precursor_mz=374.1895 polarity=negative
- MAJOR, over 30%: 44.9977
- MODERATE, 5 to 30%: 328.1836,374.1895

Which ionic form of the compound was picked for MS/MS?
[M+HCOO]-
Formula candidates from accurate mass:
C16H25F2N3O2 (-0.6 ppm), C10H27N5O7 (+0.8 ppm), C18H29ClFNO (-2.7 ppm), C9H22F3N9O (+4.1 ppm); 13 CHNOPSFCl formulas within 5 ppm
Suggest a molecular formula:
C16H25F2N3O2
List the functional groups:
amide; urea; piperidine
Enter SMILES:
O=C(NC1CCN(C(=O)C2CC2)CC1)NC1CCC(F)(F)CC1
MS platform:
Orbitrap ID-X
Collision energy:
20% (normalized)
